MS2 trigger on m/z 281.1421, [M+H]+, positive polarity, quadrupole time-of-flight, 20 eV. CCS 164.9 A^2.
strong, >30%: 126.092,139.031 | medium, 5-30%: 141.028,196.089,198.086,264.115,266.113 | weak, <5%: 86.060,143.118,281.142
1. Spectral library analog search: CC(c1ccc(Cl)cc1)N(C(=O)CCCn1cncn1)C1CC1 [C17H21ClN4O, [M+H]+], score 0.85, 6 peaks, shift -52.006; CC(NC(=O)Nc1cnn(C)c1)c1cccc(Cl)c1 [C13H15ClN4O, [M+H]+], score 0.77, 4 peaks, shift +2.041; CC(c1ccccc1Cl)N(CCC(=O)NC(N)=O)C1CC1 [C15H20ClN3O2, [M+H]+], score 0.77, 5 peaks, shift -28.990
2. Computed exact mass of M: 280.1342
3. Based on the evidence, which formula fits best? C15H21ClN2O
4. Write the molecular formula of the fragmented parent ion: C15H22ClN2O+
5. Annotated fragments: 264.115 C15H19ClNO+; 196.089 C11H15ClN+; 139.031 C8H8Cl+; 126.092 C7H12NO+; 86.060 C4H8NO+
6. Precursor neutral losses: H3N (ammonia) to 264.115
7. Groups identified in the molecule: amide, primary amine, benzene ring, aryl chloride
8. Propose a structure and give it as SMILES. C1(N(C(=O)CCCN)C(C)c2ccccc2Cl)CC1
